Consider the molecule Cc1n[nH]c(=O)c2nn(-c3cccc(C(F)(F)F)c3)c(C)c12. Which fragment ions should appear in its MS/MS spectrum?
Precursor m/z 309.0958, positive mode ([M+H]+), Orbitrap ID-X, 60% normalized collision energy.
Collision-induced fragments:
(145.0260 149)
(173.0322 67)
(186.0525 1000)
(212.0671 60)
(219.0729 89)
(237.0633 81)
(239.0791 72)
(252.0749 61)
(253.0582 153)
(266.0900 96)
(278.0538 134)
(309.0959 531)
